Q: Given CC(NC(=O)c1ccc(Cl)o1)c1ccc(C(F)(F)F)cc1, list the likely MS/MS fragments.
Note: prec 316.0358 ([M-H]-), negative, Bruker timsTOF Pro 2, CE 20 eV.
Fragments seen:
# INTENSE (> 30 %)
214.0485,316.0361,145.0274,280.0593
# MODERATE (5–30 %)
100.9809
CCS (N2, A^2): 170.7
